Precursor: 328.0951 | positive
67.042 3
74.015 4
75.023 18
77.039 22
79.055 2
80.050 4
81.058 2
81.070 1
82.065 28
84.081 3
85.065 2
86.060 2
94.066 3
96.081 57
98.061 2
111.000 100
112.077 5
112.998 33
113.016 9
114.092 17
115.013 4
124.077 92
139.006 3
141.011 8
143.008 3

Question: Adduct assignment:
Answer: [M+H]+
Question: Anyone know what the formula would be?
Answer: C15H18ClNO5
Question: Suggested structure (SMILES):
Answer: C(=O)(COc1cccc(Cl)c1)N1CCCC1(COC)C(=O)O
Question: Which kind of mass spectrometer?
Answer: Bruker timsTOF Pro 2
Question: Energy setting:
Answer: 60 eV
Question: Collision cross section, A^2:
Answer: 170.7
